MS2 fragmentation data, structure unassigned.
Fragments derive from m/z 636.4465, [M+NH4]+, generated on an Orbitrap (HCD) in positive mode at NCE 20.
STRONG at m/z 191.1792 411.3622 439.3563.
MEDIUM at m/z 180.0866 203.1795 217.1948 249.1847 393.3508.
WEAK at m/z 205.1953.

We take [M+NH4]+, so the intact neutral weighs 636.4465 - 18.0338 = 618.4127 Da.
The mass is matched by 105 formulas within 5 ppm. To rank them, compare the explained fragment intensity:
C28H53F3N10S -0.1 ppm, 100%
C36H58O8 -0.8 ppm, 100%
C33H50N10O2 +1.4 ppm, 100%
Rather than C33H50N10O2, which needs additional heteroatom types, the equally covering C36H58O8 is selected (-0.8 ppm, RDBE 8).
Interpreting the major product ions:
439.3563 C30H47O2+, loss of C6H15NO6
411.3622 C29H47O+, loss of C7H15NO7
393.3508 C29H45+, loss of C7H17NO8
249.1847 C16H25O2+, loss of C20H37NO6
217.1948 C16H25+, loss of C20H37NO8
203.1795 C15H23+, loss of C21H39NO8
191.1792 C14H23+, loss of C22H39NO8
The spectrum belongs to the C36H58O8 compound CC1(C)CCC2(C(=O)OC3OC(CO)C(O)C(O)C3O)CCC3(C)C(=CCC4C5(C)CCC(O)C(C)(C)C5CCC43C)C2C1.
NP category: Terpenoids / Triterpenoids / Oleanane triterpenoids
